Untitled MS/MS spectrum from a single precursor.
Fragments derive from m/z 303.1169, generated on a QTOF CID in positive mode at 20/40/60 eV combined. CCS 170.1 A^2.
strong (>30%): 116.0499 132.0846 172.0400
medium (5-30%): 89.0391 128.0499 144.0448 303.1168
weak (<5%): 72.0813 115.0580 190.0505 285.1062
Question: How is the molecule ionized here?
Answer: [M+H]+
Question: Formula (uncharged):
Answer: C16H18N2O2S
Question: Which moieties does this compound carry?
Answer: amide; thioether; benzene ring; pyridine
Question: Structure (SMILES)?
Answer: CC1(C)CN(C(=O)c2c[nH]c3ccccc3c2=O)CCS1
